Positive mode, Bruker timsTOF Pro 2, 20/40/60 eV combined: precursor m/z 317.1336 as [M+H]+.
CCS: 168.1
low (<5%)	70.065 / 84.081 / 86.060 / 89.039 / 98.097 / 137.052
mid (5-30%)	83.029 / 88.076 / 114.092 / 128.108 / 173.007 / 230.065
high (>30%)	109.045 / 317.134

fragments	230.065 C10H13FNO2S+, 173.007 C7H6FO2S+, 128.108 C7H14NO+, 114.092 C6H12NO+, 109.045 C7H6F+, 88.076 C4H10NO+, 84.081 C5H10N+
formula	C14H21FN2O3S
smiles	Cc1ccc(F)cc1S(=O)(=O)NCC(C)N1CCOCC1
name	5-fluoro-2-methyl-N-[2-(morpholin-4-yl)propyl]benzene-1-sulfonamide
